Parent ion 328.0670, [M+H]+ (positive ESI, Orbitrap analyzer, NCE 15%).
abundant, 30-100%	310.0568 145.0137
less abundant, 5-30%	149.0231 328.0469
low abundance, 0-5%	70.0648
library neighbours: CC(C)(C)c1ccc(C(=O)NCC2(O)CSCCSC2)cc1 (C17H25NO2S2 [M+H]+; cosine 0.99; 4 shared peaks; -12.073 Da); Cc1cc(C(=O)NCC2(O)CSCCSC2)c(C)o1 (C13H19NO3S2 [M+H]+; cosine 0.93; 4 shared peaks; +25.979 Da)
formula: C14H17NO4S2
fragments: 310.0568 C14H16NO3S2+, 149.0231 C8H5O3+, 145.0137 C6H9S2+
smiles: O=C(NCC1(O)CSCCSC1)c1ccc2c(c1)OCO2
